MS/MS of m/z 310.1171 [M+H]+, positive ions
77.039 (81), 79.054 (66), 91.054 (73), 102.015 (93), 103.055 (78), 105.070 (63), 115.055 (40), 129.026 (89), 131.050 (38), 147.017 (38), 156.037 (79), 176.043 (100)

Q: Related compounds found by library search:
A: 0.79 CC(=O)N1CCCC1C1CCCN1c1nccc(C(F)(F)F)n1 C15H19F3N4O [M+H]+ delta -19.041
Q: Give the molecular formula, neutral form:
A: C15H14F3N3O
Q: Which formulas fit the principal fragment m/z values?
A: 176.043 C6H5F3N3+; 156.037 C6H4F2N3+; 129.026 C5H3F2N2+; 103.055 C8H7+; 77.039 C6H5+
Q: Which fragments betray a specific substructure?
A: 91.054 = benzyl/tropylium; 77.039 = phenyl
Q: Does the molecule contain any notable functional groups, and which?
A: methoxy, benzene ring, pyrimidine, trifluoromethyl
Q: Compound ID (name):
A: 7-methoxy-2-[4-(trifluoromethyl)pyrimidin-2-yl]-1,2,3,4-tetrahydroisoquinoline
Q: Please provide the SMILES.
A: COc1ccc2c(c1)CN(c1nccc(C(F)(F)F)n1)CC2
Q: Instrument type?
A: Bruker timsTOF Pro 2
Q: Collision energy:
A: 60 eV
Q: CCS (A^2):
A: 169.6
